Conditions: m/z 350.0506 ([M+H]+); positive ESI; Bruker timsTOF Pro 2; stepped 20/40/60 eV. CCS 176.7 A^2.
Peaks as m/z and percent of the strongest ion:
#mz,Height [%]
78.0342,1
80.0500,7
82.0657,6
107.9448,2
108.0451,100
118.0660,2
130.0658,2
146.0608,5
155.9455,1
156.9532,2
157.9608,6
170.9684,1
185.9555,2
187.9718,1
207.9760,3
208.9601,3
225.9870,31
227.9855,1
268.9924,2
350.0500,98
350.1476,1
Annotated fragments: 225.9870 C9H9BrNO+; 157.9608 C5H5BrN+; 146.0608 C9H8NO+; 108.0451 C6H6NO+; 82.0657 C5H8N+; 80.0500 C5H6N+. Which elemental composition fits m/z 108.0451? C6H6NO+. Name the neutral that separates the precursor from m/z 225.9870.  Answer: C6H8N2O. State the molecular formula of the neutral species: C15H16BrN3O2. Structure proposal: Cn1cccc1C(=O)NC1CCOC1c1cncc(Br)c1. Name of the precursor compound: N-[(2R,3S)-2-(5-bromopyridin-3-yl)oxolan-3-yl]-1-methyl-1H-pyrrole-2-carboxamide.
